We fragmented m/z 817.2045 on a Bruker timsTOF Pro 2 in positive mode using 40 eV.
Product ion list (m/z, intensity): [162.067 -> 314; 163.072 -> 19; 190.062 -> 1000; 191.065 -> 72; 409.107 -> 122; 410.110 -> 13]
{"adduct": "[2M+H]+", "formula": "C21H17ClN4O3", "smiles": "Cc1[nH]c2ccnn2c(=O)c1CC(=O)Nc1ccc(Oc2ccccc2Cl)cc1"}
